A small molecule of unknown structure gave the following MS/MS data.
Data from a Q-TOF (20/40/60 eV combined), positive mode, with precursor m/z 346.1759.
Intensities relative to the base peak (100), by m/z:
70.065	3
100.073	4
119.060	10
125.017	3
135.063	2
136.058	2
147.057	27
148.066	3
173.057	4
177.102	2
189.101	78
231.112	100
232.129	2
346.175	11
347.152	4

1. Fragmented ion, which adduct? [M+H]+
2. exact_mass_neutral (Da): 345.1689
3. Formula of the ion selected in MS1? C18H24N3O4+
4. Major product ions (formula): 231.112 C13H15N2O2+; 189.101 C11H13N2O+; 147.057 C8H7N2O+; 119.060 C7H7N2+; 100.073 C5H10NO+
5. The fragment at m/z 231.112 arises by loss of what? C5H9NO2
6. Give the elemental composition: C18H23N3O4
7. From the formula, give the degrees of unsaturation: 9
8. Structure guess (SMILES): CCCn1c(=O)n(CCC(=O)N2CCCC2C(=O)O)c2ccccc21
